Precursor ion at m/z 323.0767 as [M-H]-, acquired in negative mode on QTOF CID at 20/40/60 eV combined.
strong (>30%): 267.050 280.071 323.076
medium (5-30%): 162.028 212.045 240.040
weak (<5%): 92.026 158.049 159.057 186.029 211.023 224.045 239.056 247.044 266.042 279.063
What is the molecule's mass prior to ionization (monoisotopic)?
324.0834
Formula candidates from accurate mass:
C14H11F3N4O2 (+1.7 ppm), C18H19Cl2F (-2.5 ppm), C13H21FO4S2 (-7.9 ppm); 78 CHNOPSFCl formulas within 10 ppm
Assigned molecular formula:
C14H11F3N4O2
Annotate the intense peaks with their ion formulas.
280.071 C13H9F3N3O-, 267.050 C11H6F3N4O-, 162.028 C5H3F3N3-
Translate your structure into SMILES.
C(F)(F)(F)c1ccnc(Nc2ccc3c(c2)NC(=O)C(C)O3)n1
